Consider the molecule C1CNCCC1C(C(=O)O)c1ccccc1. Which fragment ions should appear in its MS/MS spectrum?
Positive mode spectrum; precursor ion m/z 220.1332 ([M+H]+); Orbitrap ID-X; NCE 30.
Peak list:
INTENSE (> 30 %): 82.065 [C5H8N+] 174.128 [C12H16N+]
MODERATE (5–30 %): 70.065 [C4H8N+] 91.054 [C7H7+] 132.081 145.101 [C11H13+] 202.123 [C13H16NO+] 220.134 [C13H18NO2+]
FAINT (≤ 5 %): 56.050 [C3H6N+] 83.073 [C5H9N+] 105.070 [C8H9+] 129.070 [C10H9+]
